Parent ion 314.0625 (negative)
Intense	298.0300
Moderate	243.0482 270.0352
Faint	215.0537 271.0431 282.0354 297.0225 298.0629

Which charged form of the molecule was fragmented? [M-H]-
Which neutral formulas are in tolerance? C7H9F4N7O3 (-1.7 ppm), C17H11F2NO3 (-2.9 ppm), C10H16F3N3OS2 (+3.5 ppm), C9H13ClF3N5O2 (-3.8 ppm); 30 CHNOPSFCl formulas within 5 ppm
Formula: C17H11F2NO3
Precursor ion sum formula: C17H10F2NO3-
Which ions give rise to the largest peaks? 298.0300 C16H6F2NO3-, 282.0354 C16H6F2NO2-, 270.0352 C15H6F2NO2-
Rings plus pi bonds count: 12
What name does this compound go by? 6,7-difluoro-3-(4-methoxybenzoyl)-1,4-dihydroquinolin-4-one
Deduced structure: COc1ccc(C(=O)c2c[nH]c3cc(F)c(F)cc3c2=O)cc1
MS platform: Orbitrap ID-X
Which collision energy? NCE 60%
